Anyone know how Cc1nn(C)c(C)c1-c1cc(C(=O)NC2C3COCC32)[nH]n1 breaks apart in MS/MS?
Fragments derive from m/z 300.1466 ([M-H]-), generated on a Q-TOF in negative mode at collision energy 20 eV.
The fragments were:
300.147[999] 282.135[39] 272.151[24] 270.136[705] 243.125[85] 175.099[148]
Collision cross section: 184.9
